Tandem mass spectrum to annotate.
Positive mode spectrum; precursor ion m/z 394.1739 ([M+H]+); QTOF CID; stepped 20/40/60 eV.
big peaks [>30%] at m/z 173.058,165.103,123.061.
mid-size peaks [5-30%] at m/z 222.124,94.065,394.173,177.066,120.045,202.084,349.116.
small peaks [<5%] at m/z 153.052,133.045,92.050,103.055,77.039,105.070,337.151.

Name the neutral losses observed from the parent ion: C2H7N (dimethylamine or ethylamine) to 349.116
Molecular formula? C20H22F3N3O2
Report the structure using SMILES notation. CCNC(=O)c1cccc(NC(=O)CNC(c2ccc(C)cc2)C(F)(F)F)c1
Compound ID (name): N-ethyl-3-(2-{[2,2,2-trifluoro-1-(4-methylphenyl)ethyl]amino}acetamido)benzamide
